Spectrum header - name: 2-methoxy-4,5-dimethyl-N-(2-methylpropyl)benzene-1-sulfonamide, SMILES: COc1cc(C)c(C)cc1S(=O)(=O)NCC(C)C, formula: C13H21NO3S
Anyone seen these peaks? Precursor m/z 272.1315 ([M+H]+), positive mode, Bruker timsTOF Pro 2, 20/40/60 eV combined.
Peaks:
-----
m/z 201.0405: 7
m/z 199.0431: 100 (C9H11O3S+)
m/z 151.0760: 27
m/z 135.0809: 17 (C9H11O+)
m/z 123.0808: 9 (C8H11O+)
m/z 120.0571: 12 (C8H8O+)
m/z 107.0858: 22 (C8H11+)
m/z 105.0702: 79 (C8H9+)
m/z 103.0546: 20 (C8H7+)
m/z 91.0544: 53 (C7H7+)
m/z 79.0544: 38
m/z 77.0386: 40 (C6H5+)
-----
Collision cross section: 160.9
